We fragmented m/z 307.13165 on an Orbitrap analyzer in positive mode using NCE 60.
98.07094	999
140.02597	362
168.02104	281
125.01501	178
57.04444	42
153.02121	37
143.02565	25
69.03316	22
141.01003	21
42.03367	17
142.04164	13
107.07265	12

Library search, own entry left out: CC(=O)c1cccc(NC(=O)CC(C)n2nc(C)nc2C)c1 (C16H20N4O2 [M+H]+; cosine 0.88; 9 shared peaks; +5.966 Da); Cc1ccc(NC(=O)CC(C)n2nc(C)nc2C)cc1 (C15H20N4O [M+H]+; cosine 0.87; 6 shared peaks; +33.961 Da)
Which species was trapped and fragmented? [M+H]+
Which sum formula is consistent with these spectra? C15H19ClN4O
Formula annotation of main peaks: 168.02104 C8H7ClNO+, 140.02597 C7H7ClN+, 125.01501 C7H6Cl+, 98.07094 C4H8N3+
Notable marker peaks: 125.01501 = chlorobenzyl
What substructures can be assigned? amide, benzene ring, aryl chloride
Annotation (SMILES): Cc1nc(C)n(C(C)CC(=O)Nc2cc(Cl)ccc2C)n1
Identified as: N-(5-chloro-2-methylphenyl)-3-(3,5-dimethyl-1H-1,2,4-triazol-1-yl)butanamide
